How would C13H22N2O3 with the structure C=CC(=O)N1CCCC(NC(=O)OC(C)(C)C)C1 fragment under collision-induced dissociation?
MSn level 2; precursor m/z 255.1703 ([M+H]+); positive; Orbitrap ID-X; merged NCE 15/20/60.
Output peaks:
m=199.108;h=0.19 C9H15N2O3+
m=155.118;h=1.00 C8H15N2O+
m=138.091;h=0.39 C8H12NO+
m=84.080;h=0.83 C5H10N+
m=84.044;h=0.03 C4H6NO+
m=56.049;h=0.03 C3H6N+
m=55.018;h=0.16 C3H3O+
